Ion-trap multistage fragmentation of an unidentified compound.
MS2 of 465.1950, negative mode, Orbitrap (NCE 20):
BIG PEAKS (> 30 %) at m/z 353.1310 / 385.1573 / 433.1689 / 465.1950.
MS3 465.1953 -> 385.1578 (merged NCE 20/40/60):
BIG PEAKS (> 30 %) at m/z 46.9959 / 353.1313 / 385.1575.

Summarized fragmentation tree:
C25H29N4O3S- -(C4H4N2)-> C21H25N2O3S-
Adduct: [M-H]-
Formula: C25H30N4O3S
Smiles: C(CC(NC(=O)c1ccc(CNCc2cnc[nH]2)cc1-c1ccccc1C)C(=O)OC)SC
